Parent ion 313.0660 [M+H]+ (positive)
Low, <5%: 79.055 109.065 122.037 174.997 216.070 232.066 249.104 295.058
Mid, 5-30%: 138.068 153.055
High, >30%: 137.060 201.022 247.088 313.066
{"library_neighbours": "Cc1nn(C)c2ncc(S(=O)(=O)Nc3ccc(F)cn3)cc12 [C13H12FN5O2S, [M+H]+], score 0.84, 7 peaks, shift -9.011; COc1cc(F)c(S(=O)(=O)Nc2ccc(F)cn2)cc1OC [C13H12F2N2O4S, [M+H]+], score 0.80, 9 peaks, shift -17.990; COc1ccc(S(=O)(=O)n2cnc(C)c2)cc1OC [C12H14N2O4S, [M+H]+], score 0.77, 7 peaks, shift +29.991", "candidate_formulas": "C10H14F2N2O5S (-1.4 ppm), C13H13FN2O4S (+2.3 ppm), C7H16Cl2F2N4O3 (+6.3 ppm), C10H17FN2O4S2 (-8.5 ppm), C8H11F3N6O2S (-9.3 ppm); 76 CHNOPSFCl formulas within 10 ppm", "formula": "C13H13FN2O4S", "fragments": "201.022 C8H9O4S+, 174.997 C5H4FN2O2S+, 137.060 C8H9O2+", "smiles": "COc1ccc(S(=O)(=O)Nc2ccc(F)cn2)cc1OC", "instrument": "Bruker timsTOF Pro 2", "collision_energy": "20 eV", "ccs": "169.2"}
